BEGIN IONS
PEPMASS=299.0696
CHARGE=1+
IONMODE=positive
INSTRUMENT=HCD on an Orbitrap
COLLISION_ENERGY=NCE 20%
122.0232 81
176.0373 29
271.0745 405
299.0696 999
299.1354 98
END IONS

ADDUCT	[M+H]+
CANDIDATE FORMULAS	C12H14N2O5S (-0.1 ppm), C8H10F4N6S (-0.2 ppm), C9H15FN2O6S (-3.9 ppm); 29 CHNOPSFCl formulas within 5 ppm
FORMULA	C12H14N2O5S
PRECURSOR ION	C12H15N2O5S+
FRAGMENTS	271.0745 C11H15N2O4S+, 122.0232 C6H4NO2+
SMILES	O=C(NC1CCCS(=O)(=O)C1)c1ccc(C(=O)O)nc1
